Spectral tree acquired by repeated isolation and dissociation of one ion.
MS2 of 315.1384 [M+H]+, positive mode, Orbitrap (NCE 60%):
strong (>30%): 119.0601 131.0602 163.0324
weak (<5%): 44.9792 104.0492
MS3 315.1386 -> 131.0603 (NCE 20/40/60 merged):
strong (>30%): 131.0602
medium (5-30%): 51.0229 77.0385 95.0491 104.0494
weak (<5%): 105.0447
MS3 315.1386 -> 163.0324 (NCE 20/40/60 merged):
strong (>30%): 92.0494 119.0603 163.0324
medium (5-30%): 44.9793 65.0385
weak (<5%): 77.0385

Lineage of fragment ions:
C15H19N6S+ -(C7H12N4S)-> C8H7N2+
C15H19N6S+ -(C7H12N4)-> C8H7N2S+
1. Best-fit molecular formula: C15H18N6S
2. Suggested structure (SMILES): c1ccc2[nH]c(CSc3nnnn3C3CCCCC3)nc2c1
